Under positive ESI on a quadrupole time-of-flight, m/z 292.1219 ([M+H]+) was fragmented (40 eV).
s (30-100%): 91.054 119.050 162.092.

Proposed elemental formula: C15H18ClN3O
Key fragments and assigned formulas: 162.092 C10H12NO+, 119.050 C8H7O+, 91.054 C7H7+
What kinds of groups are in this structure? amide; benzene ring; pyrazole; aryl chloride
Tentative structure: Cc1ccc(C(=O)NCCn2nc(C)c(Cl)c2C)cc1
Name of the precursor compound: N-[2-(4-chloro-3,5-dimethyl-1H-pyrazol-1-yl)ethyl]-4-methylbenzamide
